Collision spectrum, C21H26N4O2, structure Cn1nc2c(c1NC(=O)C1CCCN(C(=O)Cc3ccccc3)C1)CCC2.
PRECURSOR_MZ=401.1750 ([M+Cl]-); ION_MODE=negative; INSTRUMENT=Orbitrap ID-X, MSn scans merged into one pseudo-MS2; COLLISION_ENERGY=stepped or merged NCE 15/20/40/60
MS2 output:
| 83.0501 | 3 | <C5H7O->
| 121.0646 | 3 | <C6H7N3->
| 134.0724 | 3 | <C7H8N3->
| 136.0880 | 63 | <C7H10N3->
| 247.1563 | 100 | <C13H19N4O->
| 365.1976 | 66 | <C21H25N4O2->
| 401.1759 | 2 |
